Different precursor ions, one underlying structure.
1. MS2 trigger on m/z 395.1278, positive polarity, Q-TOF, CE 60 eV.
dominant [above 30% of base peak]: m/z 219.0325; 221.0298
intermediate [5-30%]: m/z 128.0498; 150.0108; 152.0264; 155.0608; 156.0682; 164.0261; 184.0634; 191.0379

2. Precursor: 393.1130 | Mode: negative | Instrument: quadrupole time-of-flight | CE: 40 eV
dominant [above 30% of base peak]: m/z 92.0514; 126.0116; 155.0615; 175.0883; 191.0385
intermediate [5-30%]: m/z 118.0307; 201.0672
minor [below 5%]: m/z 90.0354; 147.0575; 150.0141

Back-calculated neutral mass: 394.1205 from 395.1278 as [M+H]+; 394.1203 from 393.1130 as [M-H]-.
Suggest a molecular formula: C21H19ClN4O2. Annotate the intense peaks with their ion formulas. from the [M+H]+ precursor, 219.0325 C11H8ClN2O+; 191.0379 C10H8ClN2+; 156.0682 C10H8N2+; 155.0608 C10H7N2+; 128.0498 C9H6N+. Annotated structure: Cc1c(C(=O)Nc2ccc(C(=O)NC3CC3)cc2)cnn1-c1ccccc1Cl.
